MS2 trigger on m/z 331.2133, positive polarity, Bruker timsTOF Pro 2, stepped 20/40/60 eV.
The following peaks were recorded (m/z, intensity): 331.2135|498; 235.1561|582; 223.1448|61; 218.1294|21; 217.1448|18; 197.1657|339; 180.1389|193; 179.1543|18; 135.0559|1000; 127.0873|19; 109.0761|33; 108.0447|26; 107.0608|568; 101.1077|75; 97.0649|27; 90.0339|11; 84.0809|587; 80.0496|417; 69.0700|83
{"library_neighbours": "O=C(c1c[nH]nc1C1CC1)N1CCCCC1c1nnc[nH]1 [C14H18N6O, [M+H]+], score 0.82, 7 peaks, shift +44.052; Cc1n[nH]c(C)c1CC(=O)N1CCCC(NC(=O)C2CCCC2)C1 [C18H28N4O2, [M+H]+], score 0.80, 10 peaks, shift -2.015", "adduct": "[M+H]+", "formula": "C18H26N4O2", "smiles": "O=C(NC1CCCN(C(=O)C2CCCC2)C1)c1c[nH]nc1C1CC1"}
